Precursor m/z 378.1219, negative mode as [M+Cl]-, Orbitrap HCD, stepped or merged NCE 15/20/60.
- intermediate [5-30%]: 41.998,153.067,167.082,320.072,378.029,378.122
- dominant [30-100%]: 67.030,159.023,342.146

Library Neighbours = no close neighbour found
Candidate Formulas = C12H22N7O3P (+0.9 ppm), C18H21N3O4 (-2.1 ppm), C18H24ClF2NO (+3.1 ppm); 25 CHNOPSFCl formulas within 5 ppm
Formula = C18H21N3O4
Neutral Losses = ClH (hydrogen chloride) to 342.146
Diagnostic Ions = 41.998 = cyanate
Smiles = O=C(CN1C(=O)NC2(CCCC2)C1=O)NC1c2ccccc2CC1O
